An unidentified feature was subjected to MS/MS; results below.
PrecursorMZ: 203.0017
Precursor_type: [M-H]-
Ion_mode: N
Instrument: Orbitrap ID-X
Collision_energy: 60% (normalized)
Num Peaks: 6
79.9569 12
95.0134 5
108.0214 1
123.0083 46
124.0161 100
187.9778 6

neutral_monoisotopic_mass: 204.0092. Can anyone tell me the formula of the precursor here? C7H7O5S-. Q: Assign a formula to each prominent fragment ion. 187.9778 C6H4O5S-, 79.9569 O3S-. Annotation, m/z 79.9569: O3S-. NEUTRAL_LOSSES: CH3 (a methyl radical) to 187.9778. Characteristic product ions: 79.9569 = SO3 radical anion. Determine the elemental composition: C7H8O5S. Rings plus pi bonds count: 4. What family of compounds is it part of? Phenols / Methoxyphenols. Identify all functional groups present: phenol, methoxy, sulfonic acid, benzene ring. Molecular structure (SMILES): COc1cc(S(=O)(=O)O)ccc1O. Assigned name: 4-hydroxy-3-methoxybenzenesulfonic acid.
